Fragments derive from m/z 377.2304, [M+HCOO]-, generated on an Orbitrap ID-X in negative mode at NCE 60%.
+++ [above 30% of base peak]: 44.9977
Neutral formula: C17H28N6O. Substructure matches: tertiary amine, urea, pyridine, piperazine. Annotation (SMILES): CN1CCN(C(=O)NCc2ccnc(N3CCN(C)CC3)c2)CC1.
